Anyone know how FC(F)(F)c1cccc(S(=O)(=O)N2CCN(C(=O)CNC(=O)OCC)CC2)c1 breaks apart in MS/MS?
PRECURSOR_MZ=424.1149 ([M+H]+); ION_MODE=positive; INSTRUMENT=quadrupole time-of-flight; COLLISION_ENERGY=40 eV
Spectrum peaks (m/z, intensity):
# mz  RelativeIntensity
295.0727  100
102.0556  71
85.0764  29
86.0842  25
307.0719  21
321.0517  15
378.0735  13
297.0694  8
Collision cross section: 192.8
